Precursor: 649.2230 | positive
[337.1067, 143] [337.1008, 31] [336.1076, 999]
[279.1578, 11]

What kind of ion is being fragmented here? [2M+Na]+
Q: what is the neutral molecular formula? C15H15N5O3
Which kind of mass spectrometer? Bruker timsTOF Pro 2
CE: 20/40/60 eV combined
Collision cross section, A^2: 238.6
